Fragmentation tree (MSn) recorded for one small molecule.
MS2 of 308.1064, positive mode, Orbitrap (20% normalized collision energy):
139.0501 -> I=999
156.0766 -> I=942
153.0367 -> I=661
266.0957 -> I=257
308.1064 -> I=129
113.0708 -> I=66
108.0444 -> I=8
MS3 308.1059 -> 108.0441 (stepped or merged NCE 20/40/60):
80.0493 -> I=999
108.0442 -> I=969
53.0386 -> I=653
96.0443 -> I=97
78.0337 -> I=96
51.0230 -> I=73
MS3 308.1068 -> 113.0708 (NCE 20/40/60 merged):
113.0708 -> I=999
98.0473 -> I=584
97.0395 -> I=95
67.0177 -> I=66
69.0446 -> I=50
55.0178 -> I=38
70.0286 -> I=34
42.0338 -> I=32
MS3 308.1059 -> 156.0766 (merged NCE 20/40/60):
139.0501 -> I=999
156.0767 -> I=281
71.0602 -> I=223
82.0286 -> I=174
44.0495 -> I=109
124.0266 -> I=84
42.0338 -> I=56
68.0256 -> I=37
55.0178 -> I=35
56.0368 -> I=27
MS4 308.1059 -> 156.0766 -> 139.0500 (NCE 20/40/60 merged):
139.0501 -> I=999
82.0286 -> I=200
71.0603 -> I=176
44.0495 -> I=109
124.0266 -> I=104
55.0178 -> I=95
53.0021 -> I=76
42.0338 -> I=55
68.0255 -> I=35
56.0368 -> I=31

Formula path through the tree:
C14H18N3O3S+ -(C9H9NO2S)-> C5H9N2O+
C14H18N3O3S+ -(C8H8OS)-> C6H10N3O2+ -(H3N)-> C6H7N2O2+
- Adduct: [M+H]+
- What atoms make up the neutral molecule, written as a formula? C14H17N3O3S
- Translate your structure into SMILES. COc1nn(C)cc1C(=O)NCCc1ccc(C(C)=O)s1
